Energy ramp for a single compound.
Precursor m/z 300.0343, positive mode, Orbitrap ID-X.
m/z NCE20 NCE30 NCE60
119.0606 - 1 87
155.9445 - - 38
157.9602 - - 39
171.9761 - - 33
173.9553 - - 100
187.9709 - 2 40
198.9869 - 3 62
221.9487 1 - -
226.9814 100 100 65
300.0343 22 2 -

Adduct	[M+H]+
Formula	C11H14BrN3O2
Smiles	CN(C)c1ncc(Br)cc1C(=O)N1CC(O)C1
